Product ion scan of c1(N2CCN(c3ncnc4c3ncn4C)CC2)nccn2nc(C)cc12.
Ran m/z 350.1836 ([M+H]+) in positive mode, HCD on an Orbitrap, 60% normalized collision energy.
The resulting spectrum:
DOMINANT, over 30% at m/z 175.0978, 176.0930.
INTERMEDIATE, 5 to 30% at m/z 44.0493, 134.0710, 147.0663, 149.0820, 201.1135, 202.1088.
MINOR, up to 5% at m/z 107.0601, 120.0554, 133.0507, 135.0663.
